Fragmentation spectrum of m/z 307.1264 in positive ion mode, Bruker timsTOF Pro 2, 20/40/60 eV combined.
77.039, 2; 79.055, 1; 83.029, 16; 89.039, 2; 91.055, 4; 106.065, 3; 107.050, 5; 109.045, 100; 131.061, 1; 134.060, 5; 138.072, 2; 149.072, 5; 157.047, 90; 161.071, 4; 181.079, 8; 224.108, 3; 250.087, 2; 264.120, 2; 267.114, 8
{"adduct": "[M+H]+", "neutral_mass": "306.1180", "formula": "C16H16F2N2O2", "precursor_ion": "C16H17F2N2O2+", "fragments": "267.114 C16H15N2O2+, 157.047 C8H7F2O+, 107.050 C7H7O+", "smiles": "Cc1ccc(NCc2ccccc2OC(F)F)cc1C(N)=O"}
